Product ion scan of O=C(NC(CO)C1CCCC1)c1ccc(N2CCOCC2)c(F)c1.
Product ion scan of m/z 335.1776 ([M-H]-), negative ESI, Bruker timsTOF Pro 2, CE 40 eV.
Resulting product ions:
strong (>30%): 180.083 [C10H11FNO-]
medium (5-30%): 91.019 152.071 160.076 264.090 333.160 335.179 [C18H24FN2O3-]
weak (<5%): 116.051 [C8H6N-] 160.080 305.169 [C17H22FN2O2-]
CCS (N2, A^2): 190.1
